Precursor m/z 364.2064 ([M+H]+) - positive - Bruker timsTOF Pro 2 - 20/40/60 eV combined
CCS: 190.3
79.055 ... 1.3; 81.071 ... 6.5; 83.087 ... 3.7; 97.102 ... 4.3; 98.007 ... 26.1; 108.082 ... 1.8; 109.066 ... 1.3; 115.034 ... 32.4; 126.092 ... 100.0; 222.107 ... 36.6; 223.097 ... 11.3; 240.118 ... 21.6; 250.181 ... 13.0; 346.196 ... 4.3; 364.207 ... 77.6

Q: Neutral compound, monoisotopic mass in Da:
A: 363.1980
Q: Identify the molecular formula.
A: C19H29N3O2S
Q: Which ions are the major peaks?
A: 222.107 C11H16N3S+, 126.092 C7H12NO+, 115.034 C4H7N2S+
Q: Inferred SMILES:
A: O=C(CC1CCCCC1)NC1CCC(C(=O)NCc2cscn2)CC1
